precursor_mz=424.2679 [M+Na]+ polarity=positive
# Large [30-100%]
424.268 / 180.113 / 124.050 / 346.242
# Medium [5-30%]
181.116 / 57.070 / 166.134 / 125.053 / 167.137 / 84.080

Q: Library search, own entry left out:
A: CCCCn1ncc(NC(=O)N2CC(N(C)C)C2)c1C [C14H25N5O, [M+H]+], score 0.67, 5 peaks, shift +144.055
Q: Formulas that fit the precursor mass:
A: C22H35N5O2 (-1.0 ppm), C17H36ClN9 (+1.1 ppm), C14H37ClFN9O (-1.7 ppm); 10 CHNOPSFCl formulas within 5 ppm
Q: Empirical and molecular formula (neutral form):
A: C22H35N5O2
Q: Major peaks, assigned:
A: 84.080 C5H10N+, 57.070 C4H9+
Q: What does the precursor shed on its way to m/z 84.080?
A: C17H25N4NaO2
Q: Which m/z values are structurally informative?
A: 84.080 = tetrahydropyridinium (piperidine type); 57.070 = butyl cation
Q: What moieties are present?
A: amide, lactam, piperidine, pyrimidine
Q: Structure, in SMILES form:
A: Cc1cc(CN(CC(C)C)C(=O)C2CCN(C)C(=O)C2)nc(N2CCCCC2)n1
Q: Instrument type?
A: Orbitrap ID-X
Q: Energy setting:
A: stepped or merged NCE 20/45/60
